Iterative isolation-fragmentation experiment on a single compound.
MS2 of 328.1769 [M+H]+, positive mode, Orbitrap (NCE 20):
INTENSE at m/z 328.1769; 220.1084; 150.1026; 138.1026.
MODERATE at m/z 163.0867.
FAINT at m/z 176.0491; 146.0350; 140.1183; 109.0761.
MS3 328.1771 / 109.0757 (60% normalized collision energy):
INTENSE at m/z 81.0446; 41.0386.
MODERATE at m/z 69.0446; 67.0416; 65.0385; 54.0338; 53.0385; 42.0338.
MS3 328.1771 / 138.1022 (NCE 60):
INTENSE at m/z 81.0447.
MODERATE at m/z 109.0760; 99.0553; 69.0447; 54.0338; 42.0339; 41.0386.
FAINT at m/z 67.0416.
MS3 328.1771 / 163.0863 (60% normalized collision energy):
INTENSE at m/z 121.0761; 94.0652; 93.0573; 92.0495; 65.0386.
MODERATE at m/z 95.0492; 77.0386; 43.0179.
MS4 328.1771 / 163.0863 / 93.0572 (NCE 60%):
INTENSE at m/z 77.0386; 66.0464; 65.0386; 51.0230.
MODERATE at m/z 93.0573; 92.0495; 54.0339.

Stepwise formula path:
C17H22N5O2+, minus C11H13N3O2 gives C6H9N2+
C17H22N5O2+, minus C10H10N2O2 gives C7H12N3+
C17H22N5O2+, minus C8H11N3O gives C9H11N2O+, minus C3H4NO gives C6H7N+
- Assigned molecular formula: C17H21N5O2
- Suggested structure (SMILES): CC(=O)Nc1cccc(NC(=O)CN2Cc3cn[nH]c3C(C)C2)c1
